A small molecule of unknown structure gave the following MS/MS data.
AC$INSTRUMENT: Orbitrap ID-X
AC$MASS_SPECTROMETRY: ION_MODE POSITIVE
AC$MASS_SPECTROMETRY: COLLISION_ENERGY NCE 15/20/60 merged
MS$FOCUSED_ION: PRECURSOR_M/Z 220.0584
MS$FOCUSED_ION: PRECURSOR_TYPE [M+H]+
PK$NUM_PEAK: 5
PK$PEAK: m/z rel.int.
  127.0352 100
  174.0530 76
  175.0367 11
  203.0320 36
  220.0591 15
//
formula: C9H8F3NO2
groups: carboxylic acid; primary amine; benzene ring; trifluoromethyl
smiles: c1cc(C(F)(F)F)ccc1C(N)C(=O)O
